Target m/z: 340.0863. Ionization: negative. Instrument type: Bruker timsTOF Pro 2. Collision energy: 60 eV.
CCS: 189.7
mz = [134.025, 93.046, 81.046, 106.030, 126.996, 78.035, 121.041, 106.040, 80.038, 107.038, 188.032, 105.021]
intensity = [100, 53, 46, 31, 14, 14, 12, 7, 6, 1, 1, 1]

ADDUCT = [M-H]-
FORMULA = C18H16ClN3O2
SMILES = c1(Oc2ccc(NC(=O)Cn3ccnc3C)cc2)ccccc1Cl
